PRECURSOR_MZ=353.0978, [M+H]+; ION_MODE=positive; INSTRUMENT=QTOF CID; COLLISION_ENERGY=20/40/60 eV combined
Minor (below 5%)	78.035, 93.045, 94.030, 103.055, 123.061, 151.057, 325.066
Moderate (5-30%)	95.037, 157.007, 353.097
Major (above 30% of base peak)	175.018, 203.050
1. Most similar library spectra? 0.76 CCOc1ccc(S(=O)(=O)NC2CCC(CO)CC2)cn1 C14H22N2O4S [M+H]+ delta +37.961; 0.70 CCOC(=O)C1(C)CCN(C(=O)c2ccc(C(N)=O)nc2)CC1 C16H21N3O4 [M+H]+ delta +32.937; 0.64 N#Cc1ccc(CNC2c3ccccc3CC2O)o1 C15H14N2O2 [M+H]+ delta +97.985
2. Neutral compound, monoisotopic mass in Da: 352.0893
3. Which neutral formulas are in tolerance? C11H21ClN6OS2 (-0.4 ppm), C16H20N2O3S2 (-2.9 ppm), C16H17FN2O4S (+3.5 ppm), C17H10F2N6O (+6.0 ppm), C14H17FN6S2 (-9.9 ppm); 124 CHNOPSFCl formulas within 10 ppm
4. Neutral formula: C16H17FN2O4S
5. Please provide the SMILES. C1CC(NS(=O)(=O)c2ccc(OCC)nc2)c2cc(F)ccc2O1
